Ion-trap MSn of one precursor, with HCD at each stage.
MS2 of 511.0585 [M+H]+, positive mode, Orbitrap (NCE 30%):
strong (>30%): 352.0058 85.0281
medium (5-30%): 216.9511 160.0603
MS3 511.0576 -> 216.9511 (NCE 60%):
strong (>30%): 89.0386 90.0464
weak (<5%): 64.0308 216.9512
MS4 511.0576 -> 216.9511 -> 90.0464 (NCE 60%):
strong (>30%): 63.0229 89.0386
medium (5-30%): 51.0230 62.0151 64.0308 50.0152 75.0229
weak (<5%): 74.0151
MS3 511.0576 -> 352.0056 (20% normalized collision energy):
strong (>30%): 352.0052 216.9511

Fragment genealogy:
C18H20IN6O4+ -(C11H14N6O4)-> C7H6I+ -(I)-> C7H6+
C18H20IN6O4+ -(C6H9NO4)-> C12H11IN5+
What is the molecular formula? C18H19IN6O4
Best-matching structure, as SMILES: c1nc(NCc2cccc(I)c2)c2ncn(C3OC(C(=O)NC)C(O)C3O)c2n1
Name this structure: Ib-meca
